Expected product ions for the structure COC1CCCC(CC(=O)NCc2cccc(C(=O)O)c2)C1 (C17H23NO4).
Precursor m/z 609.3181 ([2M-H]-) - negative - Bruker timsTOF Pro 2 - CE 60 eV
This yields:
strong (>30%): 228.138 [C15H18NO-]
medium (5-30%): 104.052 [C7H6N-] 138.090 148.076 [C9H10NO-] 304.153 [C17H22NO4-]
weak (<5%): 132.044 [C8H6NO-]
CCS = 245.3
